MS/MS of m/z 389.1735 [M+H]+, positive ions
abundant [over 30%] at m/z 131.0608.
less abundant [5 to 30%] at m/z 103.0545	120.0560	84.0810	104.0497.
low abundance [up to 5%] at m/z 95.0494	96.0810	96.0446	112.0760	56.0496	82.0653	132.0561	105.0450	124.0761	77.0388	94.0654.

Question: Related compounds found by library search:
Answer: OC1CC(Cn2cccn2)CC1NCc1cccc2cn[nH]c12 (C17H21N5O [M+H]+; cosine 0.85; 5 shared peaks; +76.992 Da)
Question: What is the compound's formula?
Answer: C21H20N6O2
Question: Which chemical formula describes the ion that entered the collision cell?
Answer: C21H21N6O2+
Question: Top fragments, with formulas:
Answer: 131.0608 C8H7N2+; 120.0560 C6H6N3+; 84.0810 C5H10N+
Question: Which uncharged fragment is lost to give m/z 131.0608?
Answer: C13H14N4O2
Question: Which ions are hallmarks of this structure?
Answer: 84.0810 = tetrahydropyridinium (piperidine type)
Question: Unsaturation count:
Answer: 15
Question: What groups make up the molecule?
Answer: amide; benzene ring; pyridine; piperidine; pyrazole
Question: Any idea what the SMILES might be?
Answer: O=C(Cn1ncc2ccccc21)N1CCC(c2nc(-c3ccccn3)no2)CC1
Question: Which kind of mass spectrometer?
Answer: Orbitrap ID-X
Question: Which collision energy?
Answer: NCE 60
